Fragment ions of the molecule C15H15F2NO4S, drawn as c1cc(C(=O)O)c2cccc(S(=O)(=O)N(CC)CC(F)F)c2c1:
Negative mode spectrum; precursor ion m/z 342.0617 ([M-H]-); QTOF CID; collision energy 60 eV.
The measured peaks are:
126.0478 ... 1.00 "C10H6-"; 64.9707 ... 0.39 "HO2S-"; 63.9631 ... 0.10 "O2S-"; 172.0254 ... 0.05 "C4H8F2NO2S-"; 142.0420 ... 0.02 "C10H6O-"
